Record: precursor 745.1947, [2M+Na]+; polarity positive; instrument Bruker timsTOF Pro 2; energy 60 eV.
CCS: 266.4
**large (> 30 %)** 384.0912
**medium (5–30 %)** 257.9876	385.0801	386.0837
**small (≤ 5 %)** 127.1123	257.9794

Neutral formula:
C15H23NO5S2
Q: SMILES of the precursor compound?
COC1C(C)C(NS(=O)(=O)c2ccccc2S(C)(=O)=O)C1(C)C
Substance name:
2-methanesulfonyl-N-(3-methoxy-2,2,4-trimethylcyclobutyl)benzene-1-sulfonamide
